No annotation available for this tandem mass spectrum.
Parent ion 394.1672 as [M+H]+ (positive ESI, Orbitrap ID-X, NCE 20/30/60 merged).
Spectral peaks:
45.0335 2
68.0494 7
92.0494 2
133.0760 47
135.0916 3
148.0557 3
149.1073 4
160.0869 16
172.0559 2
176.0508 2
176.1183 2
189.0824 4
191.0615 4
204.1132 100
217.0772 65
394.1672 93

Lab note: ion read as [M+H]+, so M = 394.1672 - 1.0073 = 393.1599 Da.
Accurate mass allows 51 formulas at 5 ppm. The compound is C21H20FN5O2 (-0.5 ppm, 14 rings plus double bonds).
Formulas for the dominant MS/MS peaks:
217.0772 C12H10FN2O+, loss of C9H11N3O
204.1132 C11H14N3O+, loss of C10H7FN2O
191.0615 C10H8FN2O+, loss of C11H13N3O
189.0824 C11H10FN2+, loss of C10H11N3O2
160.0869 C9H10N3+, loss of C12H11FN2O2
133.0760 C8H9N2+, loss of C13H12FN3O2
Explained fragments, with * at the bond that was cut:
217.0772 *CCn1nc(-c2ccc(F)cc2)ccc1=O
204.1132 *CCNC(=O)c1cc(C)nc(C2CC2)n1
191.0615 *n1nc(-c2ccc(F)cc2)ccc1=O
133.0760 *c1cc(C)nc(C2CC2)n1
The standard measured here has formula C21H20FN5O2 and structure Cc1cc(C(=O)NCCn2nc(-c3ccc(F)cc3)ccc2=O)nc(C2CC2)n1.
